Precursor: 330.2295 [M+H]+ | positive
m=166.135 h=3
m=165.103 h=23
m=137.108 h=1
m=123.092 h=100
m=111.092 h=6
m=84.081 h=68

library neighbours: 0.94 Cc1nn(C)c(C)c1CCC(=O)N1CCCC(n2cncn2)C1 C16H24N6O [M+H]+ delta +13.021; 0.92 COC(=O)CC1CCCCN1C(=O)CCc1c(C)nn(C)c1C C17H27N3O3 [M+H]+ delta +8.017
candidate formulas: C15H28FN5O2 (-1.5 ppm), C18H27N5O (+2.0 ppm), C17H31NO5 (+6.1 ppm), C15H31N5OS (-8.2 ppm); 10 CHNOPSFCl formulas within 10 ppm
formula: C18H27N5O
diagnostic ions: 84.081 = tetrahydropyridinium (piperidine type)
smiles: Cc1cnn(C2CCCN(C(=O)CCc3c(C)nn(C)c3C)C2)c1
instrument: Bruker timsTOF Pro 2
collision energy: 40 eV
ccs: 172.8
